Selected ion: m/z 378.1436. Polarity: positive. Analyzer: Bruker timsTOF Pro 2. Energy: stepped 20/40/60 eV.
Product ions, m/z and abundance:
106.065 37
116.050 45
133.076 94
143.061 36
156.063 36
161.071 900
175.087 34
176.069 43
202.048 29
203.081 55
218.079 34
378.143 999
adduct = [M+H]+
formula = C19H18F3N3O2
smiles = Cc1[nH]c(=O)c(C#N)c(C)c1CCC(=O)N(CC(F)F)c1ccccc1F
name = 3-(5-cyano-2,4-dimethyl-6-oxo-1,6-dihydropyridin-3-yl)-N-(2,2-difluoroethyl)-N-(2-fluorophenyl)propanamide
